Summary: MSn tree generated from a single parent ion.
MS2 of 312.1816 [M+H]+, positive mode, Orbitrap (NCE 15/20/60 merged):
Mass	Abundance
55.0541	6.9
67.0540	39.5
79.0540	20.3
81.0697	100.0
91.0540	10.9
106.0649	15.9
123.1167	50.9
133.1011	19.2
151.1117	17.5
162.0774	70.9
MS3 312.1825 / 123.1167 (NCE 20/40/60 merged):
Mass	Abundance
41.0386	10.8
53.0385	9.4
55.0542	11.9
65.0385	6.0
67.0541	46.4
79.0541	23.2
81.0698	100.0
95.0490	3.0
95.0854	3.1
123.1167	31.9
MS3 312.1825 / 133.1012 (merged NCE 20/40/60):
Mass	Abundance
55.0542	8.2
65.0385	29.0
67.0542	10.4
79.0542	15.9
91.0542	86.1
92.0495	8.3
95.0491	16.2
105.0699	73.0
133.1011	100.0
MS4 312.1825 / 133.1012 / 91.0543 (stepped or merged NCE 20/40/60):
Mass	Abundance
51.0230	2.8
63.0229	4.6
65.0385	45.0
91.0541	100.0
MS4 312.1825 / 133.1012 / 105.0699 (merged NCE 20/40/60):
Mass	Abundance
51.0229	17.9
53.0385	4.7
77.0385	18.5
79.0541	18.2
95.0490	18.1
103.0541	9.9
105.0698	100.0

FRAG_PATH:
C17H22N5O+, minus C8H7N5O gives C9H15+
C17H22N5O+, minus C7H9N5O gives C10H13+, minus C3H6 gives C7H7+
C17H22N5O+, minus C7H9N5O gives C10H13+, minus C2H4 gives C8H9+
Q: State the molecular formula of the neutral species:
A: C17H21N5O
Q: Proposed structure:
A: O=C(Nc1ccccc1-c1nn[nH]n1)C1CCC(C2CC2)CC1
